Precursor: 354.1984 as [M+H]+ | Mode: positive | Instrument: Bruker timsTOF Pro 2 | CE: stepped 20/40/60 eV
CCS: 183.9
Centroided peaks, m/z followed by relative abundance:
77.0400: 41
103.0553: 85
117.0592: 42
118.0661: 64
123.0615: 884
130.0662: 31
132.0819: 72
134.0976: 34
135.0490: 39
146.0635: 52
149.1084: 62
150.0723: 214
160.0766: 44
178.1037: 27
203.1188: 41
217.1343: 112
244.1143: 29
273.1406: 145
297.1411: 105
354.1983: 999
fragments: 297.1411 C18H18FN2O+, 273.1406 C16H18FN2O+, 217.1343 C13H17N2O+, 150.0723 C9H9FN+, 123.0615 C8H8F+
formula: C21H24FN3O
smiles: c1(C2C(CNCc3cc(F)ccc3C)CC(=O)N2C2CC2)cccnc1
